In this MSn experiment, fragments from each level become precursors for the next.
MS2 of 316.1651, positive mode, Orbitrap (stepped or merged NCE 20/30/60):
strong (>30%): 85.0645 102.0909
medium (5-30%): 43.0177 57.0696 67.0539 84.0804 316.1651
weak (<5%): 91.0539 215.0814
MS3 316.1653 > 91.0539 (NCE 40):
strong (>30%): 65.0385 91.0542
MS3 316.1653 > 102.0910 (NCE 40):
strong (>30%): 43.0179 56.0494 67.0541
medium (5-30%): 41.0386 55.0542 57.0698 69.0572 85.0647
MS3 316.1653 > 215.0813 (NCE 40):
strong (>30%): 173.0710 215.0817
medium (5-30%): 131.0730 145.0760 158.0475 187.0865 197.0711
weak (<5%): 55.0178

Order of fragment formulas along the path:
C17H22N3O3+ -(C12H10N2O2)-> C5H12NO+
C17H22N3O3+ -(C5H11NO)-> C12H11N2O2+
- Precursor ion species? [M+H]+
- MolecularFormula: C17H21N3O3
- Structure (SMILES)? O=C(NCC1CCCO1)Nc1cc2c3c(c1)CCN3C(=O)CC2
